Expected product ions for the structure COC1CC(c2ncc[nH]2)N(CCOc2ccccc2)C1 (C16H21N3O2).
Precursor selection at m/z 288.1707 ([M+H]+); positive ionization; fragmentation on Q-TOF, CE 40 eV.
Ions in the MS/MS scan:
above 30% of base peak at m/z 220.134, 188.108, 94.066.
5-30% at m/z 121.066, 96.081.
below 5% at m/z 93.070, 93.058, 78.034, 77.039.
CCS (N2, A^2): 167.0
